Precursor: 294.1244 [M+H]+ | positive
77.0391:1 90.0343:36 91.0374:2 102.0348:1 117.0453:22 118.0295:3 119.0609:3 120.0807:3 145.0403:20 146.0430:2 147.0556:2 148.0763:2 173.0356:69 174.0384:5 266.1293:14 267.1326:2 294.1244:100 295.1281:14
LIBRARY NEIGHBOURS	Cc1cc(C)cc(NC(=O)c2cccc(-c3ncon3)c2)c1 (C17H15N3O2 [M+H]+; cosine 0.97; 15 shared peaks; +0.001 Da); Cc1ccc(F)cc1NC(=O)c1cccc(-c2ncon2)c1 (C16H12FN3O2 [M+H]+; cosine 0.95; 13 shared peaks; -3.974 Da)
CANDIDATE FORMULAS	C8H17FN7O2P (+2.0 ppm), C17H15N3O2 (+2.4 ppm), C6H18ClF2N7O2 (-2.5 ppm), C13H21ClFNO3 (-7.8 ppm), C10H20FN5S2 (+9.2 ppm); 28 CHNOPSFCl formulas within 10 ppm
FORMULA	C17H15N3O2
FRAGMENTS	266.1293 C16H16N3O+, 173.0356 C9H5N2O2+, 145.0403 C8H5N2O+, 118.0295 C7H4NO+, 117.0453 C7H5N2+, 90.0343 C6H4N+
SMILES	CCc1ccc(NC(=O)c2cccc(-c3ncon3)c2)cc1
INSTRUMENT	Bruker timsTOF Pro 2
COLLISION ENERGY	stepped 20/40/60 eV
CCS	173.5
